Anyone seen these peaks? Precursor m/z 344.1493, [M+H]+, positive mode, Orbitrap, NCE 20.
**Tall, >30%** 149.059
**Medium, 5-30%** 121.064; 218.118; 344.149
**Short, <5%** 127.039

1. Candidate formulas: C19H21NO5 (+0.1 ppm), C12H18F5N5O (-3.3 ppm), C12H19ClFN9 (-4.6 ppm); 25 CHNOPSFCl formulas within 5 ppm
2. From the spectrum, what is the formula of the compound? C19H21NO5
3. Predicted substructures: amide, benzene ring, pyrrolidine
4. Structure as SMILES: CCOc1ccccc1C(=O)N1CCC(Oc2cc(C)oc(=O)c2)C1
